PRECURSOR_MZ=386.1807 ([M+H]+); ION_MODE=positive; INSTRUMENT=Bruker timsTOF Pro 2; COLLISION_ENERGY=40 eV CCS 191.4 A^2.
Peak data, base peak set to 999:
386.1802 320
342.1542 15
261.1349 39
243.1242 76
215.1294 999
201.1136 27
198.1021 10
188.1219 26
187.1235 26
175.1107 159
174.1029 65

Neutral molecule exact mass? 385.1726
Any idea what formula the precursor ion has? C17H23F3N5O2+
What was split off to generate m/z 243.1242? C4H8F3NO
Based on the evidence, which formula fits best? C17H22F3N5O2
RDBE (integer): 8
Anyone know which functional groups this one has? amide; alcohol; pyrazole; pyrimidine; trifluoromethyl
Annotated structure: Cc1cc(C)nc(-n2nc(C)c(CC(=O)N(CCO)CC(F)(F)F)c2C)n1
